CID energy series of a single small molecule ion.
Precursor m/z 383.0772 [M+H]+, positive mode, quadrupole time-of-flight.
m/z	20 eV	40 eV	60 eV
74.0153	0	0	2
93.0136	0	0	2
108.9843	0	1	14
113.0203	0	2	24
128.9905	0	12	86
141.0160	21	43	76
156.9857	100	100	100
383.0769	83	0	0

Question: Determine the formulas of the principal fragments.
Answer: 113.0203 C6H3F2+; 108.9843 C6H2Cl+
Question: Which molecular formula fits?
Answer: C18H14ClF3N2O2
Question: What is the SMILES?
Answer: O=C(c1cccc(F)c1Cl)N1CCN(C(=O)c2c(F)cccc2F)CC1
